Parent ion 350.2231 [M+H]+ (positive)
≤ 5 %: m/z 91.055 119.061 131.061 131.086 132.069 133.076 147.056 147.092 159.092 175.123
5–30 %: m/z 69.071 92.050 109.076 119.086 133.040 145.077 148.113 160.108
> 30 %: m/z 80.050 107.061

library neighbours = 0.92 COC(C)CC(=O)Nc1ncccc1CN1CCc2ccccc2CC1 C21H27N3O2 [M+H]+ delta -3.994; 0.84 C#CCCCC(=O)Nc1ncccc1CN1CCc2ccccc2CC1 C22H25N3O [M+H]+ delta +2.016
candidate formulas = C22H27N3O (+1.2 ppm), C14H31N5O3S (+3.0 ppm), C18H33ClFNO2 (-7.3 ppm), C14H28FN5O4 (+9.4 ppm); 20 CHNOPSFCl formulas within 10 ppm
formula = C22H27N3O
rdbe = 11
smiles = CC(C(=O)Nc1ncccc1CN1CCc2ccccc2CC1)C1CC1
instrument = Bruker timsTOF Pro 2
collision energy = 60 eV
ccs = 187.5
